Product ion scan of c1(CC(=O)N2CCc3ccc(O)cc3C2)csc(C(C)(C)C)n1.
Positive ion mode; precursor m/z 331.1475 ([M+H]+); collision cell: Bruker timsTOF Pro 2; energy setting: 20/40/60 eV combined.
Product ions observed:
	70.9951   54
	98.0061   242 C4H4NS+
	105.0700   79 C8H9+
	112.0218   26
	121.0651   230 C8H9O+
	133.0651   71 C9H9O+
	150.0919   369 C9H12NO+
	154.0691   458 C8H12NS+
	156.0659   28
	182.0640   43 C9H12NOS+
	331.1479   1000 C18H23N2O2S+
